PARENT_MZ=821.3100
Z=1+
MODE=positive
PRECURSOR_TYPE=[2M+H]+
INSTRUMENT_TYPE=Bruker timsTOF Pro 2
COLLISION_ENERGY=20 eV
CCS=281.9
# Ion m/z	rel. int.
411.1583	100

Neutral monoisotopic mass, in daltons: 410.1510
Which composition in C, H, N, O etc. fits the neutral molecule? C22H23ClN4O2
Molecular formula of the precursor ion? C44H47Cl2N8O4+
Which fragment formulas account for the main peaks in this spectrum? 411.1583 C22H24ClN4O2+
